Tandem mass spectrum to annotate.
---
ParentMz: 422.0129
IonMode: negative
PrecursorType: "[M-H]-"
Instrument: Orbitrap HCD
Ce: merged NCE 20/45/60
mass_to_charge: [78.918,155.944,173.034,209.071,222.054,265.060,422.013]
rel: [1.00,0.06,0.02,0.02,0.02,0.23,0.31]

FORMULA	C20H14BrN3O3
NAME	N-[3-(1,3-benzoxazol-2-yl)-4-hydroxy-5-methylphenyl]-5-bromonicotinamide
SMILES	Cc1cc(NC(=O)c2cncc(Br)c2)cc(-c2nc3ccccc3o2)c1O
